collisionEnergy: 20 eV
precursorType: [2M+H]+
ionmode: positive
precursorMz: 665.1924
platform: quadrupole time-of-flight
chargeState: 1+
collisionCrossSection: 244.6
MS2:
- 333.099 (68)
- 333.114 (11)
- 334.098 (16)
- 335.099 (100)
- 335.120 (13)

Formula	C17H17ClN2O3
Rdbe	10
